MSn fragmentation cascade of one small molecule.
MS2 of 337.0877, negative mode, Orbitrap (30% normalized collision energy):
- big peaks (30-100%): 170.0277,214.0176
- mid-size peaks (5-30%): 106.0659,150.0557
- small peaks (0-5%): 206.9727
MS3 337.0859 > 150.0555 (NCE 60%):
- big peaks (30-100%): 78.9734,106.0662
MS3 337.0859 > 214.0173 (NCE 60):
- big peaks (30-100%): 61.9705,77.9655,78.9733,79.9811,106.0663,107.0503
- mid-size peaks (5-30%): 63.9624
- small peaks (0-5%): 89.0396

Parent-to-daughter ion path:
C15H17N2O5S- -(C7H9NO)-> C8H8NO4S-
Adduct	[M-H]-
Formula	C15H18N2O5S
Smiles	Cc1cc(C(=O)O)ccc1S(=O)(=O)NC(C)c1c(C)noc1C
